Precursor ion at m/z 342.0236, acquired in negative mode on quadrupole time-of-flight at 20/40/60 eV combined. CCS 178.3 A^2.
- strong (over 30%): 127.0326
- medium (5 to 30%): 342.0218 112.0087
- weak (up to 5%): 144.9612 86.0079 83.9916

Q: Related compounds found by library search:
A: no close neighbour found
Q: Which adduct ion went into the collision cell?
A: [M-H]-
Q: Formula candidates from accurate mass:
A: C12H17Cl2FNO3P (+0.5 ppm), C20H7ClFN3 (-1.1 ppm), C14H15Cl2N3OS (-1.2 ppm), C11H18ClNO5S2 (-1.8 ppm), C12H10F5NO3S (+2.1 ppm); 111 CHNOPSFCl formulas within 10 ppm
Q: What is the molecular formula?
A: C14H15Cl2N3OS
Q: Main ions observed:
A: 112.0087 C6H5Cl-
Q: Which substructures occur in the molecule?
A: urea; benzene ring; thiazole; aryl chloride
Q: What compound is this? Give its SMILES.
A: CC(NC(=O)N(C)Cc1cscn1)c1ccc(Cl)cc1Cl
